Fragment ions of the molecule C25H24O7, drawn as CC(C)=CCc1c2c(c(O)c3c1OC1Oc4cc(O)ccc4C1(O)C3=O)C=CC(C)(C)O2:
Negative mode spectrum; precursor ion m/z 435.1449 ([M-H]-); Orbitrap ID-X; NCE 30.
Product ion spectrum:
m/z 44.9979 intensidad 0.12; m/z 109.0293 intensidad 0.14
m/z 259.1326 intensidad 0.18; m/z 285.1117 intensidad 0.29
m/z 297.1115 intensidad 0.11; m/z 299.1272 intensidad 0.14
m/z 338.0774 intensidad 0.19; m/z 389.1373 intensidad 0.33
m/z 391.1529 intensidad 0.16; m/z 407.1479 intensidad 0.16
m/z 417.1321 intensidad 1.00; m/z 435.1428 intensidad 0.24
